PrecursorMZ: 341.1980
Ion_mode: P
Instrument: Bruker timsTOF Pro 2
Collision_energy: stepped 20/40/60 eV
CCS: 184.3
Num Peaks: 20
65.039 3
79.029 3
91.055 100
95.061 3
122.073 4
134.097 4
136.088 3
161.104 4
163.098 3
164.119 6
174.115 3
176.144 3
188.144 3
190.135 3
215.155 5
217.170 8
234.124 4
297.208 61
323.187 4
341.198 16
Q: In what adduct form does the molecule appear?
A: [M+H]+
Q: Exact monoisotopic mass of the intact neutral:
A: 340.1899
Q: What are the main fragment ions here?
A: 323.187 C19H23N4O+; 297.208 C18H25N4+; 217.170 C14H21N2+; 215.155 C14H19N2+; 164.119 C9H14N3+; 134.097 C9H12N+; 122.073 C6H8N3+; 91.055 C7H7+
Q: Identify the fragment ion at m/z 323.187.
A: C19H23N4O+
Q: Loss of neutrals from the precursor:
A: H2O (water) to 323.187, CO2 (carbon dioxide) to 297.208
Q: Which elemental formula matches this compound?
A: C19H24N4O2
Q: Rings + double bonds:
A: 10
Q: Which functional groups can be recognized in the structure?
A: carboxylic acid, tertiary amine, aniline nitrogen, benzene ring, piperazine
Q: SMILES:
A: CCCC1CN(c2ccc(C(=O)O)nn2)CCN1Cc1ccccc1
